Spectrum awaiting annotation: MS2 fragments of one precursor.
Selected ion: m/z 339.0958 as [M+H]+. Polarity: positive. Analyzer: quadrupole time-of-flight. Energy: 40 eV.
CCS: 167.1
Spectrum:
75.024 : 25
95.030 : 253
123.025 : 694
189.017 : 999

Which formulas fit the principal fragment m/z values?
189.017 C8H4F3O2+
Seeing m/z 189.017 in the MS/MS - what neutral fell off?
C8H10N2O
Assigned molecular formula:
C16H13F3N2O3
SMILES:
CC1CN(C(=O)c2ccccc2OC(F)(F)F)c2cccnc2O1
